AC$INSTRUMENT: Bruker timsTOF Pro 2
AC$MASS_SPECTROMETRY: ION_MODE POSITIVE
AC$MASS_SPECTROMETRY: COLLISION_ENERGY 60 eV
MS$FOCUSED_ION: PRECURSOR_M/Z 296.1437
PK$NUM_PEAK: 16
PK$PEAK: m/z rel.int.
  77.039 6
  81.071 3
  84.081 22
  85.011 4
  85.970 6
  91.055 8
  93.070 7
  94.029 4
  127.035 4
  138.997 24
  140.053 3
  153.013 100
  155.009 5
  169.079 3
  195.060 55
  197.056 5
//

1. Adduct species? [M+H]+
2. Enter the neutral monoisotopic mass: 295.1354
3. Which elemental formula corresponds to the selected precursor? C14H22N3O2S+
4. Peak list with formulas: 195.060 C9H11N2OS+; 153.013 C6H5N2OS+; 138.997 C5H3N2OS+
5. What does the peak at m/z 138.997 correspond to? C5H3N2OS+
6. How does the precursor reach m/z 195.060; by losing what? C5H11NO
7. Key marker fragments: 84.081 = tetrahydropyridinium (piperidine type)
8. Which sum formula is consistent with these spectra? C14H21N3O2S
9. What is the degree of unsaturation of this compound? 6
10. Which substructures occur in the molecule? alcohol, urea, piperidine, thiazole
11. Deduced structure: CC1CCc2nc(NC(=O)N3CCC(O)CC3)sc2C1
12. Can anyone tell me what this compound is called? 4-hydroxy-N-(6-methyl-4,5,6,7-tetrahydro-1,3-benzothiazol-2-yl)piperidine-1-carboxamide
